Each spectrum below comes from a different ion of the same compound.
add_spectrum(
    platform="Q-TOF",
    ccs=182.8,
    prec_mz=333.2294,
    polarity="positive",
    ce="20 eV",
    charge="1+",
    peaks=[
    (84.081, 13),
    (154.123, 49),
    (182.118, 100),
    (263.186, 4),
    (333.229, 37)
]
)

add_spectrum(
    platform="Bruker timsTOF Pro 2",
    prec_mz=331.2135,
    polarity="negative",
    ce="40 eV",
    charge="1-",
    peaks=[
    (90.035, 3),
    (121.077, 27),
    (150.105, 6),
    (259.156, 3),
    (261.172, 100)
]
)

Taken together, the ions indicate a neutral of 332.2221 from 333.2294 as [M+H]+; 332.2208 from 331.2135 as [M-H]-.
- So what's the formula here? C18H28N4O2
- Fragmentation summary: from the [M+H]+ precursor, 263.186 C14H23N4O+; 182.118 C10H16NO2+; 154.123 C9H16NO+; 84.081 C5H10N+
- SMILES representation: CCCC(=O)N1CCCCC1C(=O)NCc1ccnc(N(C)C)c1
